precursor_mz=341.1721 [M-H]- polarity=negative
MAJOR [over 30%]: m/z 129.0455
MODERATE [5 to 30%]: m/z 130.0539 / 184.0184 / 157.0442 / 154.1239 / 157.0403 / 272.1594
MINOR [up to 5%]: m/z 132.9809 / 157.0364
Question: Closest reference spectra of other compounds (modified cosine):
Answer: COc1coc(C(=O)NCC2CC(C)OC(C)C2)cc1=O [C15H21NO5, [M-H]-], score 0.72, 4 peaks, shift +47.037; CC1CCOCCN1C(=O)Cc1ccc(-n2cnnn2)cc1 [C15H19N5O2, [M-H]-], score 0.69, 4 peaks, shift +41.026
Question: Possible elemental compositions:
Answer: C22H24F2O (-0.4 ppm), C17H22N6O2 (-3.1 ppm), C9H24ClFN10O (-3.9 ppm), C14H31FN2O2S2 (-5.0 ppm), C13H30N2O6S (-9.0 ppm); 43 CHNOPSFCl formulas within 10 ppm
Question: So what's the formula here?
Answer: C17H22N6O2
Question: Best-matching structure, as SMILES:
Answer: CC(=O)N1CCN(C(=O)Cc2ccc(-n3cnnn3)cc2)C(C)(C)C1
Question: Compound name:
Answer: 1-(4-acetyl-2,2-dimethylpiperazin-1-yl)-2-[4-(1H-1,2,3,4-tetrazol-1-yl)phenyl]ethan-1-one
Question: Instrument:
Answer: Bruker timsTOF Pro 2
Question: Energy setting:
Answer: 40 eV
Question: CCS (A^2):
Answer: 190.7
